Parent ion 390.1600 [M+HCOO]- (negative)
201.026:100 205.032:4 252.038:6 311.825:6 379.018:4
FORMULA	C17H23N5OS
FRAGMENTS	201.026 C9H5N4S-
NAME	N-(3-ethoxy-4-methylpentyl)-3-(thiophen-3-yl)-[1,2,4]triazolo[4,3-b]pyridazin-6-amine
SMILES	c1(-c2ccsc2)nnc2ccc(NCCC(OCC)C(C)C)nn12
INSTRUMENT	Bruker timsTOF Pro 2
COLLISION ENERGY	20/40/60 eV combined
CCS	284.2
